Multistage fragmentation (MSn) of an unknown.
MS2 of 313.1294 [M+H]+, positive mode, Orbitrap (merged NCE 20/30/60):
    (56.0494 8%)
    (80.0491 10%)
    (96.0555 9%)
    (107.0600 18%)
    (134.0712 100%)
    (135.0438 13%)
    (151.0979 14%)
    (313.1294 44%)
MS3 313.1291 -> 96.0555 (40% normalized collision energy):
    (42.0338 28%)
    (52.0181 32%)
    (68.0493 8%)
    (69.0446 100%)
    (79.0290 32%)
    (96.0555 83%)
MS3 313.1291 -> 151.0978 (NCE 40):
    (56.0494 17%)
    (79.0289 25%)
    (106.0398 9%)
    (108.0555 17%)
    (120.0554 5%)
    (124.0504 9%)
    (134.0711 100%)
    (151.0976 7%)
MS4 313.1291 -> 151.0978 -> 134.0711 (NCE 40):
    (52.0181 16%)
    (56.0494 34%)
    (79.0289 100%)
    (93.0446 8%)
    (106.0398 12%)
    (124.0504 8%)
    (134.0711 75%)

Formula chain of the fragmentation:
C16H17N4O3+ -(C12H11NO3)-> C4H6N3+
C16H17N4O3+ -(C9H6O3)-> C7H11N4+ -(H3N)-> C7H8N3+
Formula	C16H16N4O3
Smiles	O=C(Cc1ccc2c(c1)OCO2)N1CC(Nc2ccncn2)C1
